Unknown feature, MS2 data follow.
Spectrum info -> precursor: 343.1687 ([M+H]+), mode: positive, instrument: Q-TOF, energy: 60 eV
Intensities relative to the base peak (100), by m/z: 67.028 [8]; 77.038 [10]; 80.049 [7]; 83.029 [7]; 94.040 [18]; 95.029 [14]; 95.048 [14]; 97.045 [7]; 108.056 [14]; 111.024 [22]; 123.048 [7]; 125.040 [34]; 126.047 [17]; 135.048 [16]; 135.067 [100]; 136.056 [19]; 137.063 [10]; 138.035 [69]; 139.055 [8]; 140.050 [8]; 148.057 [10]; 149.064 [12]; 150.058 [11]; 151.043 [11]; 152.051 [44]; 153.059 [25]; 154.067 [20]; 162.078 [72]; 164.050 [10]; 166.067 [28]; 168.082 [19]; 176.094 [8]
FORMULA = C17H19FN6O
SMILES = COc1cc(N2CCN(c3ccc4nnc(C)n4n3)CC2)ccc1F
